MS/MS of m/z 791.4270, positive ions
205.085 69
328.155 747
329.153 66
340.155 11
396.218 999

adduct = [2M+H]+
formula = C24H29NO4
fragments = 396.218 C24H30NO4+; 329.153 C23H21O2+; 328.155 C19H22NO4+; 205.085 C12H13O3+
rdbe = 11
smiles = COc1ccc(N(C(=O)c2ccc(OCC3CCCO3)cc2)C(C)C2CC2)cc1
instrument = Bruker timsTOF Pro 2
collision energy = 40 eV
ccs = 289.0
